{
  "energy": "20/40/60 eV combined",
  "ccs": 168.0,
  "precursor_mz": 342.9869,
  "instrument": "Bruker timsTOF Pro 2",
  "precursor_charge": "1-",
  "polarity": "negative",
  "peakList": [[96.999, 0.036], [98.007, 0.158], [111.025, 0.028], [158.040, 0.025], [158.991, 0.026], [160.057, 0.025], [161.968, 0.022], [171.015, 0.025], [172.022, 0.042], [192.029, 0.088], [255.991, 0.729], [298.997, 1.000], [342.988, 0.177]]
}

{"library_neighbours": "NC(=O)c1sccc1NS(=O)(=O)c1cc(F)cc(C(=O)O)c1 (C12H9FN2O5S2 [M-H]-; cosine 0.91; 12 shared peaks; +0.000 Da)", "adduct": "[M-H]-", "formula": "C12H9FN2O5S2", "fragments": "298.997 C11H8FN2O3S2-; 255.991 C10H7FNO2S2-; 98.007 C4H4NS-; 96.999 C4H3NS-", "neutral_losses": "CO2 (carbon dioxide) to 298.997", "groups": "carboxylic acid; amide; sulfonamide; benzene ring; thiophene; aryl fluoride", "smiles": "NC(=O)c1sccc1NS(=O)(=O)c1ccc(C(=O)O)c(F)c1", "name": "4-[(2-carbamoylthiophen-3-yl)sulfamoyl]-2-fluorobenzoic acid"}
